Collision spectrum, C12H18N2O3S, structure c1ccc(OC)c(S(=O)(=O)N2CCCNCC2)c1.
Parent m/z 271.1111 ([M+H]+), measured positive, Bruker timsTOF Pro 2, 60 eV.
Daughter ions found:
68.051 / 23 [C4H6N+], 70.066 / 40 [C4H8N+], 77.040 / 835 [C6H5+], 79.056 / 42 [C6H7+], 85.077 / 73 [C4H9N2+], 92.027 / 58 [C6H4O+], 95.050 / 44 [C6H7O+], 99.093 / 999 [C5H11N2+]
